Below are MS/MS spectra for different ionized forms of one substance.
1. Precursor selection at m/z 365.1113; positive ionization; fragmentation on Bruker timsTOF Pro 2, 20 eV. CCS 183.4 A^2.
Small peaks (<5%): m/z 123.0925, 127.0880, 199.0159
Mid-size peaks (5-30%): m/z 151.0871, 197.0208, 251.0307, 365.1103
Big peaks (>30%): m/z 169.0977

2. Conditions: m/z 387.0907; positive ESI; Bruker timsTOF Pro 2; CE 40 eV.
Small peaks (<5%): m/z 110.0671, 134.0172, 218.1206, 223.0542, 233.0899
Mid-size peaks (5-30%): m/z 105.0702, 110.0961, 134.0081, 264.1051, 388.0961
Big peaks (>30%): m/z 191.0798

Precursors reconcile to 364.1040 from 365.1113 as [M+H]+; 364.1015 from 387.0907 as [M+Na]+.
Elemental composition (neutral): C16H20N4O2S2. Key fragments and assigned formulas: from the [M+H]+ precursor, 251.0307 C11H11N2OS2+; 197.0208 C8H9N2S2+; 169.0977 C8H13N2O2+; 151.0871 C8H11N2O+; 127.0880 C6H11N2O+. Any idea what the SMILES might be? Cc1sc2ncnc(SCCC(=O)NC3CCCNC3=O)c2c1C. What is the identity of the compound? 3-({5,6-dimethylthieno[2,3-d]pyrimidin-4-yl}sulfanyl)-N-(2-oxopiperidin-3-yl)propanamide.
